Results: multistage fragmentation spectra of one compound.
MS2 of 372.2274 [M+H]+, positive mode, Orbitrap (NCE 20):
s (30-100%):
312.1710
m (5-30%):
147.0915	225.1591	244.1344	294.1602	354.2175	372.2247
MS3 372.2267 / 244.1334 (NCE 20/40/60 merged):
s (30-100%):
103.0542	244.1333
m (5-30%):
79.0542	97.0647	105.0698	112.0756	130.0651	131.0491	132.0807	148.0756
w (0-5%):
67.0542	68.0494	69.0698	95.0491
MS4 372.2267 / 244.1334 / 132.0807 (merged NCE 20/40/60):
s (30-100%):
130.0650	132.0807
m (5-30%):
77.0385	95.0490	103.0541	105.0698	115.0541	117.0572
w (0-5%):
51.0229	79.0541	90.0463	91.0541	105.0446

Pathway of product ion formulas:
C21H30N3O3+, minus C6H12N2O gives C15H18NO2+, minus C6H8O2 gives C9H10N+
Formula	C21H29N3O3
Smiles	CC(C)OCc1ccccc1CC(=O)NC1CC(Cn2cccn2)CC1O
